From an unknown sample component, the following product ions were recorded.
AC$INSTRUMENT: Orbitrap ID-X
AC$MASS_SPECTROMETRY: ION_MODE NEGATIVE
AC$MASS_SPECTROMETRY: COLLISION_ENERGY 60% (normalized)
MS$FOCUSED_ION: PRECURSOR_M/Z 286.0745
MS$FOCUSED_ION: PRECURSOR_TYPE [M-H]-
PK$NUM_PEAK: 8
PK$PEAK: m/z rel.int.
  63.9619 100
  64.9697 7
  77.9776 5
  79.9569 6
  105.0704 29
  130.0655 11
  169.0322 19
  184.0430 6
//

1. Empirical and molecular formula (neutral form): C12H17NO5S
2. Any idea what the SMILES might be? COCC(NS(=O)(=O)c1ccc(C)cc1C)C(=O)O
